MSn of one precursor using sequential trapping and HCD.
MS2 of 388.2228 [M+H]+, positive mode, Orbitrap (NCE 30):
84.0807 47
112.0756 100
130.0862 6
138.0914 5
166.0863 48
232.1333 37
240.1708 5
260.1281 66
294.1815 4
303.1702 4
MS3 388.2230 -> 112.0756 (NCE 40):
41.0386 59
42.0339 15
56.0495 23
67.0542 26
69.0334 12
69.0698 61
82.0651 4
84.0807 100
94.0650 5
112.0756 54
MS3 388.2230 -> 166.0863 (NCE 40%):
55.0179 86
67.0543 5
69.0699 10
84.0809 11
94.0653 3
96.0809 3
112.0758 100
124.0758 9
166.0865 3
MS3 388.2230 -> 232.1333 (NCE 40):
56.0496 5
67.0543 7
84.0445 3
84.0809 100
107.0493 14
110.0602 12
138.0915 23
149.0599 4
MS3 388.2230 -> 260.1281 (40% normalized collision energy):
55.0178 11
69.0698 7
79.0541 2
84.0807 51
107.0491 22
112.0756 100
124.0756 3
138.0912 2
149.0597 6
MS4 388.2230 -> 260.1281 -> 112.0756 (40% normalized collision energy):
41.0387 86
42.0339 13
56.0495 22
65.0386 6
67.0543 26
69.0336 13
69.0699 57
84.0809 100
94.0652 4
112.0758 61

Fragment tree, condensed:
C21H30N3O4+ -(C15H20N2O3)-> C6H10NO+
C21H30N3O4+ -(C12H18N2O2)-> C9H12NO2+
C21H30N3O4+ -(C7H12N2O2)-> C14H18NO2+
C21H30N3O4+ -(C6H12N2O)-> C15H18NO3+ -(C9H8O2)-> C6H10NO+
Which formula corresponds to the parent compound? C21H29N3O4. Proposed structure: CC1(C)C(=O)NCCN1C(=O)C1CCCN(C(=O)CCOc2ccccc2)C1.
